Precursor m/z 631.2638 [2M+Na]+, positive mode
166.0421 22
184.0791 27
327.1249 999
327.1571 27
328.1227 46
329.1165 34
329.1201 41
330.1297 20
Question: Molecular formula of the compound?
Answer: C15H20N4OS
Question: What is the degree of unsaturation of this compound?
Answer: 8
Question: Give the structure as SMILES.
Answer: CCc1nnc(SC(Cc2ccccc2)C(=O)NC)n1C
Question: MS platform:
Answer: Bruker timsTOF Pro 2
Question: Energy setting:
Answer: 20/40/60 eV combined
Question: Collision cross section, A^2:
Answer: 245.1
